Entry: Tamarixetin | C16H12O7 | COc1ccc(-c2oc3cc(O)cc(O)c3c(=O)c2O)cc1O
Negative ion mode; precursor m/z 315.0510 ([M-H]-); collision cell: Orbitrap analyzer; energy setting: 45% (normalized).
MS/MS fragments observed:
{"m_z": [107.013, 148.016, 149.995, 151.003, 164.011, 169.013, 227.034, 255.029, 271.024, 272.031, 283.024, 300.026],
 "y": [4.5, 2.3, 2.1, 21.7, 5.3, 3.4, 2.2, 2.1, 3.4, 2.6, 2.7, 100.0],
 "ion": ["C6H3O2-", "C8H4O3-", "", "C7H3O4-", "C8H4O4-", "", "", "C14H7O5-", "C14H7O6-", "C14H8O6-", "C15H7O6-", "C15H8O7-"]}
